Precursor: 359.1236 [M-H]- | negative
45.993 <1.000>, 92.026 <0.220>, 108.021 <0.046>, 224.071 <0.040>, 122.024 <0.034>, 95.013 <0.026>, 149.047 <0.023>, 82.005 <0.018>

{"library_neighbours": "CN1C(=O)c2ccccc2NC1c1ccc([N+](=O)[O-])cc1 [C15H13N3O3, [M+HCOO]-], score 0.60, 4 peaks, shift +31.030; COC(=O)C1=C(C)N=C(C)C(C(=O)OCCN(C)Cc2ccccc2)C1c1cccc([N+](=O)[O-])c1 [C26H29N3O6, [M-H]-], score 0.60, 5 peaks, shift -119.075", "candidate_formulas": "C14H24F4N2S2 (-2.3 ppm), C18H20N2O6 (-3.5 ppm), C24H18F2O (-4.7 ppm); 48 CHNOPSFCl formulas within 5 ppm", "formula": "C18H20N2O6", "fragments": "224.071 C14H10NO2-, 122.024 C6H4NO2-, 108.021 C6H4O2-, 92.026 C6H4O-, 45.993 NO2-", "class": "Pyridines and derivatives / Hydropyridines", "name": "nitrendipine", "smiles": "CCOC(=O)C1=C(C)NC(C)=C(C(=O)OC)C1c1cccc([N+](=O)[O-])c1", "instrument": "Orbitrap ID-X", "collision_energy": "NCE 60"}
